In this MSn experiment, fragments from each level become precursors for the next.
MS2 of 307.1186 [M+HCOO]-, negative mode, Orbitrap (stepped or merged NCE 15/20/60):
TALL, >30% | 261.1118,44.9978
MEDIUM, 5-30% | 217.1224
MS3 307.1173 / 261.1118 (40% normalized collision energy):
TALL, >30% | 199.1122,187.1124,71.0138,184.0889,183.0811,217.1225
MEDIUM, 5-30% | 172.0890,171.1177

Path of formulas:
C16H19O6-, minus CH2O2 gives C15H17O4-
1. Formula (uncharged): C15H18O4
2. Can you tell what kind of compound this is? Lipids and lipid-like molecules > Prenol lipids > Terpene lactones
3. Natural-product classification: Terpenoids; Sesquiterpenoids; Eudesmane sesquiterpenoids
4. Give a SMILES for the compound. C=C1C(=O)OC2CC3(C)C(O)C(=O)C=C(C)C3CC12
5. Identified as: 8-hydroxy-5,8a-dimethyl-3-methylidene-3a,4,4a,8,9,9a-hexahydrobenzo[f][1]benzofuran-2,7-dione
6. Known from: Helianthus grosseserratus
